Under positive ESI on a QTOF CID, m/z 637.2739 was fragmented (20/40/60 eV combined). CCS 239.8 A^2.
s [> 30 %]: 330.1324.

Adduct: [2M+Na]+
Neutral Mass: 307.1420
Formula: C16H21NO5
Precursor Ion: C32H42N2NaO10+
Fragments: 330.1324 C16H21NNaO5+
Rdbe: 7
